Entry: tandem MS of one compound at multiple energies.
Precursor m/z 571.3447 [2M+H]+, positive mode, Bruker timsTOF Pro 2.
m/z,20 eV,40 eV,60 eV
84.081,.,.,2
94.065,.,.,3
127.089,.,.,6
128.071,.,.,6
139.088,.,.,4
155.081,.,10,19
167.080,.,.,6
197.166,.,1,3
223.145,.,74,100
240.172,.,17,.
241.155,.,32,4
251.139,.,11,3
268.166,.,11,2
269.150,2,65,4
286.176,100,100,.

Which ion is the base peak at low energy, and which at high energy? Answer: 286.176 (C13H24N3O4+) and 223.145 (C12H19N2O2+), respectively.
What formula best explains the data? C13H23N3O4. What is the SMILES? CCC(C)C(NC(=O)C1CCCN(C(N)=O)C1)C(=O)O.
